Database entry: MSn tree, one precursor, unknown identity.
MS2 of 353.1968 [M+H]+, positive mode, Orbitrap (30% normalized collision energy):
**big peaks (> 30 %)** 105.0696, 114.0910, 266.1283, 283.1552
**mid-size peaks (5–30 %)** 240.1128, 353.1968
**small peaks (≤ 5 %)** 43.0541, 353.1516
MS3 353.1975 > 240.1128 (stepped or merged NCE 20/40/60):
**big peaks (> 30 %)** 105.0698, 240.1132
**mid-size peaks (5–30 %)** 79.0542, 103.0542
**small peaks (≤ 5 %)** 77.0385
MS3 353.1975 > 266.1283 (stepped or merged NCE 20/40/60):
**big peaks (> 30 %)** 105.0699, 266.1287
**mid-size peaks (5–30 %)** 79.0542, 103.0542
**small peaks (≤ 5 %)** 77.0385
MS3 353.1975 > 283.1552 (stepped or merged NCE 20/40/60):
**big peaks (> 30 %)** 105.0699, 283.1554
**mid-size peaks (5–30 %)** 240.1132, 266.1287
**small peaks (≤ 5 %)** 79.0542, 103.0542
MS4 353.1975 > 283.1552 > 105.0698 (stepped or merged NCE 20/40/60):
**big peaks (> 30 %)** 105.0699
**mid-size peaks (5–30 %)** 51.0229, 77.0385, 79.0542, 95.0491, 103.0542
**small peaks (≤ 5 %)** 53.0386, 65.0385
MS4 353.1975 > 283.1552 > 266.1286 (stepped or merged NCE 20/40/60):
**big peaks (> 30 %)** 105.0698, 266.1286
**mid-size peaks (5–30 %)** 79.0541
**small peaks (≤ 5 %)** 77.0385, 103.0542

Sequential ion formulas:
C20H25N4O2+ -(C6H11NO)-> C14H14N3O+
C20H25N4O2+ -(C4H9NO)-> C16H16N3O+
C20H25N4O2+ -(C4H6O)-> C16H19N4O+ -(C8H10N4O)-> C8H9+
C20H25N4O2+ -(C4H6O)-> C16H19N4O+ -(H3N)-> C16H16N3O+
1. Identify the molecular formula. C20H24N4O2
2. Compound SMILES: Cc1cccc(Cn2c(=O)n(CCNC(=O)C(C)C)c3ncccc32)c1
3. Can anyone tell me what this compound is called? 2-METHYL-N-(2-{1-[(3-METHYLPHENYL)METHYL]-2-OXO-1H,2H,3H-IMIDAZO[4,5-B]PYRIDIN-3-YL}ETHYL)PROPANAMIDE
